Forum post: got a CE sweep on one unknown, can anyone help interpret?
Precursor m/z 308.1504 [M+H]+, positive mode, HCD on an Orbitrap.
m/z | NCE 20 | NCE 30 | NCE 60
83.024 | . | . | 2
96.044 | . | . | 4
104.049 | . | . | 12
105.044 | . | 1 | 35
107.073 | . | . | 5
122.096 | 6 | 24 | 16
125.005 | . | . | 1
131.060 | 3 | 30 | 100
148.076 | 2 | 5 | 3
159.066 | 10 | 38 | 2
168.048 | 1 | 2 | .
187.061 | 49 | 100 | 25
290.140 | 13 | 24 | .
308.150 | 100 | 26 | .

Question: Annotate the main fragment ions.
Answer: 290.140 C17H16N5+; 187.061 C9H7N4O+; 159.066 C8H7N4+; 122.096 C8H12N+; 104.049 C7H6N+
Question: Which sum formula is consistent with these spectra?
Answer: C17H17N5O
Question: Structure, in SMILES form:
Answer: c1c(C)cc(C)cc1NC(=O)Cc1nc(-c2ccccn2)n[nH]1
Question: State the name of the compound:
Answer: N~1~-(3,5-DIMETHYLPHENYL)-2-[3-(2-PYRIDYL)-1H-1,2,4-TRIAZOL-5-YL]ACETAMIDE
